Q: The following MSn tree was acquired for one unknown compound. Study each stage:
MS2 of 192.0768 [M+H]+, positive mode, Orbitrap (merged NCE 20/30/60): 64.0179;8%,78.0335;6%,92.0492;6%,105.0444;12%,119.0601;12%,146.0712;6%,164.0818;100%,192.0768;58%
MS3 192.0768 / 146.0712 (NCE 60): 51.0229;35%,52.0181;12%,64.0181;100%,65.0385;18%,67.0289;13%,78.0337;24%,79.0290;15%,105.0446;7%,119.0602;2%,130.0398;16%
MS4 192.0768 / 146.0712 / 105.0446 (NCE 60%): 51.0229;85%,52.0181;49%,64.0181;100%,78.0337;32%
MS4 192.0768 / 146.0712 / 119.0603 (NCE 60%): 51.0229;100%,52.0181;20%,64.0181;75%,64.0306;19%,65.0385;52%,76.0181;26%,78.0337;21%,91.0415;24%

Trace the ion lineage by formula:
C9H10N3O2+, minus CH2O2 gives C8H8N3+, minus C2H3N gives C6H5N2+
C9H10N3O2+, minus CH2O2 gives C8H8N3+, minus CHN gives C7H7N2+
1. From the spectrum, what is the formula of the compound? C9H9N3O2
2. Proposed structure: Cc1nn(C)c2nc(C(=O)O)ccc12
3. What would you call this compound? 1,3-dimethyl-1H-pyrazolo[3,4-b]pyridine-6-carboxylic acid
